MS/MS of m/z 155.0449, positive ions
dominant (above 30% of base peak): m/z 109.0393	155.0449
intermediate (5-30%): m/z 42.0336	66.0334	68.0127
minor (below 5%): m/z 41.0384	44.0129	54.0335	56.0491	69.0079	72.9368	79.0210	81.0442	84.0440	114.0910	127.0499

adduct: [M+H]+
neutral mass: 154.0378
candidate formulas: C4H8F2N2S (0.0 ppm), C6H6N2O3 (-1.4 ppm)
formula: C6H6N2O3
smiles: Cc1cc(C(=O)O)nc(=O)[nH]1
instrument: Orbitrap ID-X
collision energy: merged NCE 20/30/60
